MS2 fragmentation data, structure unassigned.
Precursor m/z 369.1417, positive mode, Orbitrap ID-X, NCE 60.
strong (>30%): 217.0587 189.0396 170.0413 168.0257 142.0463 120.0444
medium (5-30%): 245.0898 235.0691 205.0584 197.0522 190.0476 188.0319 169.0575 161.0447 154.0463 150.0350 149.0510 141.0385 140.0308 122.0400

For [M+H]+ the neutral molecule weighs 369.1417 - 1.0073 = 368.1344.
We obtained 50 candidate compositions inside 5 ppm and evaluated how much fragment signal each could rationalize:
C18H19F3N2O3 -1.0 ppm, 100%
C13H20ClF3N6O +1.4 ppm, 83%
C12H20F3N6O2P +1.8 ppm, 100%
C11H19F3N8OS -2.8 ppm, 100%
C11H16F4N8O2 +3.2 ppm, 100%
In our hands C18H19F3N2O3 and C11H16F4N8O2 covered the product ions equally; we went with C18H19F3N2O3 (-1.0 ppm, RDBE 9).
MS2 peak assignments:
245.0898 C11H12F3N2O+, loss of C7H8O2
235.0691 C9H10F3N2O2+, loss of C9H10O
217.0587 C9H8F3N2O+, loss of C9H12O2
197.0522 C9H7F2N2O+, loss of C9H13FO2
189.0396 C8H6F3NO+, loss of C10H14NO2
188.0319 C8H5F3NO+, loss of C10H15NO2
170.0413 C8H6F2NO+, loss of C10H14FNO2
168.0257 C8H4F2NO+, loss of C10H16FNO2
120.0444 C7H6NO+, loss of C11H14F3NO2
Fragmentation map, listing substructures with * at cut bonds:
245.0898 *CCCn1nc(C2CC2)cc(C(F)(F)F)c1=O
217.0587 *Cn1nc(C2CC2)cc(C(F)(F)F)c1=O
With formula C18H19F3N2O3, the structure that explains the spectrum is O(CCCn1nc(C2CC2)cc(C(F)(F)F)c1=O)c1ccc(OC)cc1.
